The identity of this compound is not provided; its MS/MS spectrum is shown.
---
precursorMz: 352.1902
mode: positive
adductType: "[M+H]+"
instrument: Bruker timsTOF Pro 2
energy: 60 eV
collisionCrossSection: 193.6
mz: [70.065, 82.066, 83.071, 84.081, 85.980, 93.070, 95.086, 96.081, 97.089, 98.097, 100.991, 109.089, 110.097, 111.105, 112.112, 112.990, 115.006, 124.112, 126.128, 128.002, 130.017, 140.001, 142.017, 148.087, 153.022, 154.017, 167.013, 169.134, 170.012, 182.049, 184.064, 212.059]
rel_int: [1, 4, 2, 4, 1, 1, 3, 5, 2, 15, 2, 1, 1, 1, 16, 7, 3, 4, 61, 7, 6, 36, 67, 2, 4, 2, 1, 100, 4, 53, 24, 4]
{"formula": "C17H26ClN5O", "groups": "amide, tertiary amine, aniline nitrogen, piperidine, pyrrolidine, pyrimidine, aryl chloride", "smiles": "CN1CCC(C)(CNC(=O)c2nc(N3CCCC3)ncc2Cl)CC1"}
